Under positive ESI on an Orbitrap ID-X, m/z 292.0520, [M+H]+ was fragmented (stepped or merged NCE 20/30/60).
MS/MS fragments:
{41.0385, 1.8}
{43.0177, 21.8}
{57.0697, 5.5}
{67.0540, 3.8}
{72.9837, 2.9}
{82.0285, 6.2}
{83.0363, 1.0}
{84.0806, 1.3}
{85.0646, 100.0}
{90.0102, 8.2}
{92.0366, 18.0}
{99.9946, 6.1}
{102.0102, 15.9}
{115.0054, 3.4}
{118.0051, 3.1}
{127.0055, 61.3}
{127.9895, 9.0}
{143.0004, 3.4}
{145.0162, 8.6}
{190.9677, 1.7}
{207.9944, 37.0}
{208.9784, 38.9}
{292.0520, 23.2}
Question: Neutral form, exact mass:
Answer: 291.0444
Question: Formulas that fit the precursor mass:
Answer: C10H14ClN3O3S (+1.0 ppm), C7H15ClFN3O4S (-3.0 ppm), C8H10FN5O4S (+3.3 ppm), C8H13N5O3S2 (-4.3 ppm); 26 CHNOPSFCl formulas within 5 ppm
Question: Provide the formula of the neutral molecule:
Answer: C10H14ClN3O3S
Question: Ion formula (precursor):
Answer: C10H15ClN3O3S+
Question: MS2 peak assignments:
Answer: 207.9944 C5H7ClN3O2S+; 127.0055 C5H4ClN2+; 85.0646 C5H9O+
Question: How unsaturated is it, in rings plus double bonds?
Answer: 5
Question: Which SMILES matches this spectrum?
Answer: CC1(NS(=O)(=O)c2cc(Cl)cnc2N)CCOC1
